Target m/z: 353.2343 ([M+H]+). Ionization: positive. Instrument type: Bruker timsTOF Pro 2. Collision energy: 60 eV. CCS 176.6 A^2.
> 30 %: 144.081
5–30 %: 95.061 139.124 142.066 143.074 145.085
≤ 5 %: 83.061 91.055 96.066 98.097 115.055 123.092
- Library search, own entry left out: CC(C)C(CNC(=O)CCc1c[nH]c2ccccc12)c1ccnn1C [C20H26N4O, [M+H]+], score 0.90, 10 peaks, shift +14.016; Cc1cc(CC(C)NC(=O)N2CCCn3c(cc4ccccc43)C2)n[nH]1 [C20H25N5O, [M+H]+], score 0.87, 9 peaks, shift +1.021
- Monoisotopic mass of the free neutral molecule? 352.2263
- Empirical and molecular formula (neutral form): C21H28N4O
- Assigned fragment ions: 144.081 C10H10N+, 143.074 C10H9N+, 95.061 C5H7N2+
- The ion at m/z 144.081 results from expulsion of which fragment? C11H19N3O
- Translate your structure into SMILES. Cc1cccc2c(CCC(=O)NCC(c3ccnn3C)C(C)C)c[nH]c12
